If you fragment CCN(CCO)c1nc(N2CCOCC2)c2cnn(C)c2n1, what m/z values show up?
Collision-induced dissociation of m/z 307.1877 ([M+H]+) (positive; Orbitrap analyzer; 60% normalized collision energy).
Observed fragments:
strong (>30%): 261.146 217.119 174.077
medium (5-30%): 247.130 203.104 289.177 147.066 279.156 235.130 148.061 191.104 236.114 176.093 189.088 44.049 263.161
